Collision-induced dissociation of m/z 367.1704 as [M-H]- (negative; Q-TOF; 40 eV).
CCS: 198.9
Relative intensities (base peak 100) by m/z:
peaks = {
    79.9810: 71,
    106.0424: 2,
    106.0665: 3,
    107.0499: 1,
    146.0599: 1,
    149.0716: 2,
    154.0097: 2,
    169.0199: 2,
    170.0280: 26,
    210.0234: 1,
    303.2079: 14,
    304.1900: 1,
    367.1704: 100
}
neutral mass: 368.1770
formula: C18H28N2O4S
precursor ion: C18H27N2O4S-
fragments: 170.0280 C7H8NO2S-; 106.0665 C7H8N-; 79.9810 H2NO2S-
smiles: Cc1ccc(C(=O)NCC2CCCOC2C(C)(C)C)cc1S(N)(=O)=O
